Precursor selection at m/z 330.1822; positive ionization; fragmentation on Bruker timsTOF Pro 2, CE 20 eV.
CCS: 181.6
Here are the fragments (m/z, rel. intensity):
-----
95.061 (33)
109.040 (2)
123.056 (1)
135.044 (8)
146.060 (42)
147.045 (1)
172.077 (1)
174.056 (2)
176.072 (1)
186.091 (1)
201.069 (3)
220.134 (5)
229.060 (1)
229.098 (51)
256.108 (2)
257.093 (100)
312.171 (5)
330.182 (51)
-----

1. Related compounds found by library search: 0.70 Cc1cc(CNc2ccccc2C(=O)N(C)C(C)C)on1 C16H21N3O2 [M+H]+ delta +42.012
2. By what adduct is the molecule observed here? [M+H]+
3. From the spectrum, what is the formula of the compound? C18H23N3O3
4. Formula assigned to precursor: C18H24N3O3+
5. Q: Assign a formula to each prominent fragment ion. 257.093 C14H13N2O3+, 229.098 C13H13N2O2+, 146.060 C9H8NO+, 135.044 C8H7O2+, 95.061 C5H7N2+
6. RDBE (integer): 9
7. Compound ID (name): 2-[(3-cyclopropyl-1,2,4-oxadiazol-5-yl)methoxy]-5-methyl-N-(2-methylpropyl)benzamide
8. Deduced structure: Cc1ccc(OCc2nc(C3CC3)no2)c(C(=O)NCC(C)C)c1
